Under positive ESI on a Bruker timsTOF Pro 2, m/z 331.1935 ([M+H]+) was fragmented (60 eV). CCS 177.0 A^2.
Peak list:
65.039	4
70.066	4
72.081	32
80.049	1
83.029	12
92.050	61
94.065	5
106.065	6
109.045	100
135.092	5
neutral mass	330.1856
precursor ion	C18H24FN4O+
formula	C18H23FN4O
smiles	CN(C)CCN(Cc1cccnc1)C(=O)NCc1ccccc1F
name	3-[2-(dimethylamino)ethyl]-1-[(2-fluorophenyl)methyl]-3-[(pyridin-3-yl)methyl]urea
